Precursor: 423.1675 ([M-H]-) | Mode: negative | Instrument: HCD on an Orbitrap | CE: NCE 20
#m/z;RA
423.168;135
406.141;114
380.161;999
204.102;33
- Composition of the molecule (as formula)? C22H24N4O5
- Parent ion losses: H3N (ammonia) to 406.141, CHNO (isocyanic acid) to 380.161
- What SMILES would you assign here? COc1ccc(C2C(C(=O)Nc3cccc(C(=O)NC(N)=O)c3)CCC(=O)N2C)cc1
